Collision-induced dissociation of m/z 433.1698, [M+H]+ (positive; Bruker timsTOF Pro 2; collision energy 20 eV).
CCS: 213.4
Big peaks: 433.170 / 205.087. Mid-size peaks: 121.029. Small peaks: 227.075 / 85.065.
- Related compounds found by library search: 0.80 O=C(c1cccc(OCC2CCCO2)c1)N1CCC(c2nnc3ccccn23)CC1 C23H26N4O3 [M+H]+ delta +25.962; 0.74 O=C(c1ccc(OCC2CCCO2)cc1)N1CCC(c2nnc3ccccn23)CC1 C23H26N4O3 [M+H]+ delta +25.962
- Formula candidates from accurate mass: C23H26ClFN2O3 (+2.1 ppm), C21H28ClF3N2S (+2.6 ppm), C12H24F3N8O4P (+3.5 ppm), C15H32N2O8S2 (+5.8 ppm), C15H31F2N4O2PS2 (+7.2 ppm); 200 CHNOPSFCl formulas within 10 ppm
- Provide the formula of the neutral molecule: C23H26ClFN2O3
- What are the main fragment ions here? 205.087 C12H13O3+, 121.029 C7H5O2+
- Which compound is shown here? 1-[(2-chloro-6-fluorophenyl)methyl]-4-{4-[(oxolan-2-yl)methoxy]benzoyl}piperazine
- Structure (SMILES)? O=C(c1ccc(OCC2CCCO2)cc1)N1CCN(Cc2c(F)cccc2Cl)CC1
